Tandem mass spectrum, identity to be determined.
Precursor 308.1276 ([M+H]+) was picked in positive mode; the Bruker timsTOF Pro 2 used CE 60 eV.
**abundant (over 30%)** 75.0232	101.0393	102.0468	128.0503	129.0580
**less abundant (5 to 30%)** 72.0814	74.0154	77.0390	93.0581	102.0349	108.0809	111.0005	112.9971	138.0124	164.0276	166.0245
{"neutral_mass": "307.1200", "precursor_ion": "C14H19ClN5O+", "diagnostic_ions": "77.0390 = phenyl", "formula": "C14H18ClN5O", "smiles": "CCC(C)(NCc1cn(-c2ccc(Cl)cc2)nn1)C(N)=O", "name": "2-({[1-(4-chlorophenyl)-1H-1,2,3-triazol-4-yl]methyl}amino)-2-methylbutanamide"}
